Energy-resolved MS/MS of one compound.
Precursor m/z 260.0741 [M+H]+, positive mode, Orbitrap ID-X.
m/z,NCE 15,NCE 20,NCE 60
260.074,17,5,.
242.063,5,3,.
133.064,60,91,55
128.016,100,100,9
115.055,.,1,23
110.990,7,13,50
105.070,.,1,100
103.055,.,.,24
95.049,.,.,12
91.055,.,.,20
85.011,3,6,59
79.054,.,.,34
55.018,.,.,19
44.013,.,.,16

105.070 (C8H9+) becomes the base peak at high energy, while 128.016 (C5H6NOS+) holds that role at low energy.
Fragments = 133.064 C9H9O+; 128.016 C5H6NOS+; 115.055 C9H7+; 110.990 C5H3OS+; 105.070 C8H9+; 103.055 C8H7+; 91.055 C7H7+; 85.011 C4H5S+
Formula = C14H13NO2S
Smiles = O=C(NC1c2ccccc2CC1O)c1ccsc1
